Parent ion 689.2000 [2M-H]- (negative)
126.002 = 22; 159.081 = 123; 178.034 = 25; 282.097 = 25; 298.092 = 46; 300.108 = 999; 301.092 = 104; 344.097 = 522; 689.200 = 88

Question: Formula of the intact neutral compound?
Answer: C18H19NO4S
Question: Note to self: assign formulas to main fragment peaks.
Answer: 344.097 C18H18NO4S-, 159.081 C11H11O-
Question: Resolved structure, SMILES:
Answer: O=C(NCC1(CO)CCC1c1ccccc1)c1csc(C(=O)O)c1
Question: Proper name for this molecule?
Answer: rac-4-({[(1R,2R)-1-(hydroxymethyl)-2-phenylcyclobutyl]methyl}carbamoyl)thiophene-2-carboxylic acid
Question: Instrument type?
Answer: Bruker timsTOF Pro 2
Question: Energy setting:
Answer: 20/40/60 eV combined
Question: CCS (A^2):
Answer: 254.2
